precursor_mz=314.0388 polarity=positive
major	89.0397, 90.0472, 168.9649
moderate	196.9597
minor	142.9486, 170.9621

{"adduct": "[M+H]+", "formula": "C13H16BrNO3", "precursor_ion": "C13H17BrNO3+", "smiles": "CCOC(=O)CCNC(=O)c1ccc(Br)cc1C", "instrument": "Bruker timsTOF Pro 2", "collision_energy": "60 eV", "ccs": "164.8"}
